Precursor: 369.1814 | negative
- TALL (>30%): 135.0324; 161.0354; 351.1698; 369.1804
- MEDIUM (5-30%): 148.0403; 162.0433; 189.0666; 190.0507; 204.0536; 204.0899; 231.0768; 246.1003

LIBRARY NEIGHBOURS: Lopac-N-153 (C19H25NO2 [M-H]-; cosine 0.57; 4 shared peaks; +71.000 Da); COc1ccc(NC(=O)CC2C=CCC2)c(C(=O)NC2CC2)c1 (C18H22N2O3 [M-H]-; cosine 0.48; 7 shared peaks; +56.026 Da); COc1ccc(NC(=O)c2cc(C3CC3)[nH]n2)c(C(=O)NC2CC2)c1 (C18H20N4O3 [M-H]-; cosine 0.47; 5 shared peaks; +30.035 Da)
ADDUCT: [M-H]-
NEUTRAL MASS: 370.1893
CANDIDATE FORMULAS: C11H24F2N8O4 (-0.5 ppm), C15H27N6O3P (+1.2 ppm), C21H26N2O4 (-1.6 ppm); 29 CHNOPSFCl formulas within 5 ppm
FORMULA: C21H26N2O4
FRAGMENTS: 351.1698 C21H23N2O3-, 246.1003 C13H14N2O3-, 204.0899 C11H12N2O2-, 204.0536 C10H8N2O3-, 162.0433 C8H6N2O2-, 161.0354 C8H5N2O2-, 148.0403 C8H6NO2-, 135.0324 C7H5NO2-
NEUTRAL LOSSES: H2O (water) to 351.1698
RDBE: 10
SMILES: Cc1ccccc1CC(C)(C)NCC(O)c1ccc(O)c2c1OCC(=O)N2
INSTRUMENT: Orbitrap ID-X, MSn scans merged into one pseudo-MS2
COLLISION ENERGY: stepped or merged NCE 20/30/40/60
